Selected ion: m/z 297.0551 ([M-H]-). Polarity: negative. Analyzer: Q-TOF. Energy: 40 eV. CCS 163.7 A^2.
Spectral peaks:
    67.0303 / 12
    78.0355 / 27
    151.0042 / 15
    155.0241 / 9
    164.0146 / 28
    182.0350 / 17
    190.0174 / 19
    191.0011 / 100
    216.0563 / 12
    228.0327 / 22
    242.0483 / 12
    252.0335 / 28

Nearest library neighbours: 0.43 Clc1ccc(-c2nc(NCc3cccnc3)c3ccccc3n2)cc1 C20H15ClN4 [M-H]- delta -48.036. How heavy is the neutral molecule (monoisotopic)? 298.0621. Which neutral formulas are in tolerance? C15H11ClN4O (+0.8 ppm), C13H10N6OS (-4.4 ppm), C13H15FN2OS2 (+4.7 ppm), C11H17F2O3PS (+6.6 ppm); 63 CHNOPSFCl formulas within 10 ppm. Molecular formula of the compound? C15H11ClN4O. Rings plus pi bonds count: 12. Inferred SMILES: O=C(Nc1cccc(Cl)c1-n1cccn1)c1cccnc1.
